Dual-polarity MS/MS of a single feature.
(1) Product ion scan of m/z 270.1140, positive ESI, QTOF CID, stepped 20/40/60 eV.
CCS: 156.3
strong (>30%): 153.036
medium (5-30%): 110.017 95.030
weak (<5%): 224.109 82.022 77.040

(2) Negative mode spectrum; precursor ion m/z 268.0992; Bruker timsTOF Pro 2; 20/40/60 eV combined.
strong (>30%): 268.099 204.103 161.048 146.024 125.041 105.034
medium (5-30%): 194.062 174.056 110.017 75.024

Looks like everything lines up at 269.1067 from 270.1140 as [M+H]+, 269.1065 from 268.0992 as [M-H]- neutral.
Formula: C13H16FNO4
Fragments: from the [M+H]+ precursor, 153.036 C8H6FO2+, 110.017 C6H3FO+, 95.030 C6H4F+
Smiles: COc1ccc(C(=O)NC(C(=O)O)C(C)C)c(F)c1
Name: (2S)-2-[(2-fluoro-4-methoxyphenyl)formamido]-3-methylbutanoic acid
